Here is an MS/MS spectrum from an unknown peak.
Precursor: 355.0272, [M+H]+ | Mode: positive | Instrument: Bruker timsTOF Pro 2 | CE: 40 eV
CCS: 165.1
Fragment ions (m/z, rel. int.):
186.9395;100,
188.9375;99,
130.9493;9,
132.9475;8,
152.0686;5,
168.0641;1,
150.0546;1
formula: C12H14BrF3N2O2
rdbe: 5
groups: amide; primary amine; piperidine; furan; trifluoromethyl; aryl bromide
smiles: Cc1cc(Br)oc1C(=O)N1CC(N)CCC1C(F)(F)F
